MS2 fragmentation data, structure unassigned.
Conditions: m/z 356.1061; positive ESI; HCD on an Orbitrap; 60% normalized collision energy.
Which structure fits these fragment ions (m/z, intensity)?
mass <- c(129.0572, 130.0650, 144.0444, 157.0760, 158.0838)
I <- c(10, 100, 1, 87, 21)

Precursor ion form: [M+H]+. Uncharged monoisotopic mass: 355.0991. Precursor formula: C18H18N3O3S+. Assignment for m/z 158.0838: C10H10N2+. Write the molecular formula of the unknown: C18H17N3O3S. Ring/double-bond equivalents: 12. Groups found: amide; aniline nitrogen; sulfonamide; benzene ring; pyridine. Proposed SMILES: CNC(=O)c1ccc(S(=O)(=O)N(C)c2cccc3cccnc23)cc1.
